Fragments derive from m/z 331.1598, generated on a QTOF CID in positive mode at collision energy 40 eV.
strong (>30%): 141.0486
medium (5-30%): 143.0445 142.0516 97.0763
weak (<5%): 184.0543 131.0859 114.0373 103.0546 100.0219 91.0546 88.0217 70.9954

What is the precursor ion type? [M+H]+
What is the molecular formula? C17H22N4OS
Proposed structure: CN(C)c1nc(CNC(=O)NCC2(c3ccccc3)CC2)cs1
